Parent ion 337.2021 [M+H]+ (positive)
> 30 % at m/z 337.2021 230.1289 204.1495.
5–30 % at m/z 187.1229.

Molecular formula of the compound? C20H24N4O. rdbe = 11. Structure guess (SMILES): CCC(C)C(NC(=O)NCc1ccccc1)c1nc2ccccc2[nH]1. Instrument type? Orbitrap ID-X. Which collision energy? NCE 15.
